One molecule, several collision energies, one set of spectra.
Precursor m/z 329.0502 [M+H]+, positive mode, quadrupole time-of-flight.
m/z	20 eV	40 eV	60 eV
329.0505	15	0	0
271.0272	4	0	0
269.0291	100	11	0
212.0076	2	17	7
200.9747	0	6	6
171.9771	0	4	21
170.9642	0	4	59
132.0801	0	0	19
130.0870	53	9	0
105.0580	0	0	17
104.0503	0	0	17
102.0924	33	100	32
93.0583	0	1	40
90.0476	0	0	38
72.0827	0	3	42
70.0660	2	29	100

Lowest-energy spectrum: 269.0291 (C11H14BrN2O+) on top. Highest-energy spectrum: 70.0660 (C4H8N+) on top.
Fragments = 269.0291 C11H14BrN2O+; 171.9771 C6H7BrN+; 130.0870 C6H12NO2+; 105.0580 C7H7N+; 104.0503 C7H6N+; 102.0924 C5H12NO+; 93.0583 C6H7N+; 72.0827 C4H10N+
Formula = C13H17BrN2O3
Smiles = CCC(NCC(=O)Nc1ccc(Br)cc1)C(=O)OC
